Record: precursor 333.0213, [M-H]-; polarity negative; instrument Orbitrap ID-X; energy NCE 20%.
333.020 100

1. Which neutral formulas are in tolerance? C9H16FO8PS (-0.5 ppm), C14H11ClN4O2S (-1.6 ppm), C22H7ClN2 (-3.6 ppm), C13H9F3O7 (-4.4 ppm); 56 CHNOPSFCl formulas within 5 ppm
2. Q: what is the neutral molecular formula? C14H11ClN4O2S
